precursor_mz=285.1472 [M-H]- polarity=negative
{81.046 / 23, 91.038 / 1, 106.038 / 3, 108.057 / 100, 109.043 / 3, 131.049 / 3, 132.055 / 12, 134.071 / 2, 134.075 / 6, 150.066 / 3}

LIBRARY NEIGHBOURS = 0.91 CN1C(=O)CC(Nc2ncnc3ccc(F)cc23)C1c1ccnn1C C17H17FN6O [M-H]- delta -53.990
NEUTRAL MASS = 286.1542
CANDIDATE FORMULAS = C14H18N6O (+0.9 ppm), C10H23FN2O6 (+1.6 ppm), C14H26N2S2 (+2.6 ppm), C13H22F4O2 (-3.9 ppm), C12H23N4O2P (-4.8 ppm); 19 CHNOPSFCl formulas within 10 ppm
FORMULA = C14H18N6O
SMILES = Cc1cc(C(=O)N2CCN(c3ccnc(C)n3)CC2)[nH]n1
NAME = 2-methyl-4-[4-(3-methyl-1H-pyrazole-5-carbonyl)piperazin-1-yl]pyrimidine
INSTRUMENT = Bruker timsTOF Pro 2
COLLISION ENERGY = 40 eV
CCS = 175.9
